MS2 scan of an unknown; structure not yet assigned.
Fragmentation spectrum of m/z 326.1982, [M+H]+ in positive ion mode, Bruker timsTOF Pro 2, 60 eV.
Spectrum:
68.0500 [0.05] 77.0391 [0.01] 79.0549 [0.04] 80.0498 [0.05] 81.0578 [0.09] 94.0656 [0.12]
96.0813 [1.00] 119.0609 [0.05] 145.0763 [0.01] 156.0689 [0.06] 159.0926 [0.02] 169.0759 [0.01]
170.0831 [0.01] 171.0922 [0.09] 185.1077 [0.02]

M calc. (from [M+H]+): 326.1982 - 1.0073 = 325.1909 Da
Note: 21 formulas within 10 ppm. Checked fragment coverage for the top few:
C15H24FN5O2 -1.5 ppm, 92%
C18H23N5O +2.0 ppm, 100%
C16H28N3O2P -3.0 ppm, 92%
Best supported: C18H23N5O, mass error +2.0 ppm, RDBE 10.
Interpretation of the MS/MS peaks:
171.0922 C11H11N2+, loss of C7H13N3O
156.0689 C10H8N2+, loss of C8H16N3O
119.0609 C7H7N2+, loss of C11H17N3O
96.0813 C6H10N+, loss of C12H14N4O
94.0656 C6H8N+, loss of C12H16N4O
81.0578 C5H7N+, loss of C13H17N4O
80.0498 C5H6N+, loss of C13H18N4O
79.0549 C6H7+, loss of C12H17N5O
68.0500 C4H6N+, loss of C14H18N4O
Thus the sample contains 2-{1-[(3-propyl-1,2,4-oxadiazol-5-yl)methyl]piperidin-4-yl}-1H-1,3-benzodiazole (C18H23N5O), drawn as CCCc1noc(CN2CCC(c3nc4ccccc4[nH]3)CC2)n1.
